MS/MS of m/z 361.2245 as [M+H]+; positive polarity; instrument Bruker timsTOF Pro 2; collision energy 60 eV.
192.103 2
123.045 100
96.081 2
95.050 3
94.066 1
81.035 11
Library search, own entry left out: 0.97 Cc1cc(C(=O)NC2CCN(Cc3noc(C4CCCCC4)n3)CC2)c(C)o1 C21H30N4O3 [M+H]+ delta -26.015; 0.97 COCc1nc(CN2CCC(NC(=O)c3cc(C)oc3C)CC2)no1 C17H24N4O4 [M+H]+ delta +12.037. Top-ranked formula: C19H28N4O3. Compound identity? N-{1-[(5-butyl-1,2,4-oxadiazol-3-yl)methyl]piperidin-4-yl}-2,5-dimethylfuran-3-carboxamide. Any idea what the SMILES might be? CCCCc1nc(CN2CCC(NC(=O)c3cc(C)oc3C)CC2)no1.
